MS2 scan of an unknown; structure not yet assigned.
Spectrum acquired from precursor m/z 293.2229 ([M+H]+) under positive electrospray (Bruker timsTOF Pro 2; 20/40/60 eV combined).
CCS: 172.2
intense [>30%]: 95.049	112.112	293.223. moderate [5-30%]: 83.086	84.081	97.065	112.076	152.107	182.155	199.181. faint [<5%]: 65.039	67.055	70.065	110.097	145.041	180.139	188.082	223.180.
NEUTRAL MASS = 292.2151
PRECURSOR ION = C17H29N2O2+
FRAGMENTS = 199.181 C11H23N2O+, 182.155 C11H20NO+, 152.107 C9H14NO+, 112.112 C7H14N+, 95.049 C6H7O+
DIAGNOSTIC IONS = 84.081 = tetrahydropyridinium (piperidine type)
FORMULA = C17H28N2O2
RDBE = 5
GROUPS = amide; secondary amine; piperidine; furan
NAME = 1-(3-ethyl-4-{[(3-methylfuran-2-yl)methyl]amino}piperidin-1-yl)-2-methylpropan-1-one
SMILES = CCC1CN(C(=O)C(C)C)CCC1NCc1occc1C
